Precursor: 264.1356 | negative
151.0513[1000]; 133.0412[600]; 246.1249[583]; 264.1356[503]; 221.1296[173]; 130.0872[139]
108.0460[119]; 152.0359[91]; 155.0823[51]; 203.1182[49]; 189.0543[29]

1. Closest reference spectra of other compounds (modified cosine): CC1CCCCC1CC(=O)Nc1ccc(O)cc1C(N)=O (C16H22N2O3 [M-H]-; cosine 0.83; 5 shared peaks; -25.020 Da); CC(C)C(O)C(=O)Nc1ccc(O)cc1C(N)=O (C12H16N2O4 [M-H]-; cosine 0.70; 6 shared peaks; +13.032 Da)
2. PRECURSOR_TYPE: [M-H]-
3. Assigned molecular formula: C13H19N3O3
4. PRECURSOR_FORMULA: C13H18N3O3-
5. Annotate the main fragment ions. 246.1249 C13H16N3O2-; 151.0513 C7H7N2O2-; 133.0412 C7H5N2O-
6. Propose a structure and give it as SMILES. CCCCN(CC(N)=O)C(=O)c1ccc(C)[nH]c1=O
7. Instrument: Bruker timsTOF Pro 2
8. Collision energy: 20 eV
9. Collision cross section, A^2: 162.0
